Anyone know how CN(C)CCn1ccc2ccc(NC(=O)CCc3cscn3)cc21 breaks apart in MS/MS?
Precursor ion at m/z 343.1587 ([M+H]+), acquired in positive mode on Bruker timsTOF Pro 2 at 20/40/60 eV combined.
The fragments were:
strong (>30%): 112.0222 140.0168 343.1599
medium (5-30%): 85.0112 98.0068
weak (<5%): 72.0816 325.1483
